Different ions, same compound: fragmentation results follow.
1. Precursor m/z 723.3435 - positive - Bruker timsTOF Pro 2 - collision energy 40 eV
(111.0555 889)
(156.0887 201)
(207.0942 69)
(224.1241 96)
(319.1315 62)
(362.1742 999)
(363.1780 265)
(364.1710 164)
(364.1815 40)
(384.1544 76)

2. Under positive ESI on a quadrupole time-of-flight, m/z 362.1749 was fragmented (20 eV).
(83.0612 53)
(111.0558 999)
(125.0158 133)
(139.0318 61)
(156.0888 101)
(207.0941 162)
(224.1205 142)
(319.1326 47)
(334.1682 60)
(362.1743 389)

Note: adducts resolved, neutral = 361.1681 from 723.3435 as [2M+H]+; 361.1676 from 362.1749 as [M+H]+.
Formula: C18H24ClN5O. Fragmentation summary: from the [M+H]+ precursor, 224.1205 C13H19ClN+, 207.0941 C13H16Cl+, 156.0888 C5H10N5O+, 139.0318 C8H8Cl+, 125.0158 C7H6Cl+. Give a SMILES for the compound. NCCn1cc(C(=O)NCC2(c3ccc(Cl)cc3)CCCCC2)nn1. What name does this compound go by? 1-(2-aminoethyl)-N-{[1-(4-chlorophenyl)cyclohexyl]methyl}-1H-1,2,3-triazole-4-carboxamide.
